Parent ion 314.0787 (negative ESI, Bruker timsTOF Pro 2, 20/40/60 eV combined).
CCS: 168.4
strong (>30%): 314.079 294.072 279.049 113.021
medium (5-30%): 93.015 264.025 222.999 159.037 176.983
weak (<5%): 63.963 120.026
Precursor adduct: [M-H]-. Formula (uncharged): C13H15F2N3O2S. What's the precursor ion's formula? C13H14F2N3O2S-. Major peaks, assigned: 294.072 C13H13FN3O2S-; 279.049 C12H10FN3O2S-; 264.025 C11H7FN3O2S-; 176.983 C6H3F2O2S-; 113.021 C6H3F2-. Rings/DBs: 7. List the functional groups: sulfonamide, benzene ring, pyrazole, aryl fluoride. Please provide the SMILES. c1(S(=O)(=O)Nc2cn(C)nc2C(C)C)ccc(F)cc1F. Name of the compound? 2,4-difluoro-N-[1-methyl-3-(propan-2-yl)-1H-pyrazol-4-yl]benzene-1-sulfonamide.
